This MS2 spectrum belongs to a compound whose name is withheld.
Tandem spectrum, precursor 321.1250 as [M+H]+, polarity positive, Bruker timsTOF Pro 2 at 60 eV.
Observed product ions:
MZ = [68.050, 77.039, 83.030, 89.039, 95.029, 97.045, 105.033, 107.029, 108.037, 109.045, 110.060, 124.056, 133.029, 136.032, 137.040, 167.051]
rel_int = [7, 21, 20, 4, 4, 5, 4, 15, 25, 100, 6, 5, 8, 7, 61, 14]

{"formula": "C16H17FN2O4", "name": "methyl 3-{[2-(3,5-dimethyl-1,2-oxazol-4-yl)acetamido]methyl}-4-fluorobenzoate", "smiles": "c1(C)onc(C)c1CC(=O)NCc1cc(C(=O)OC)ccc1F"}
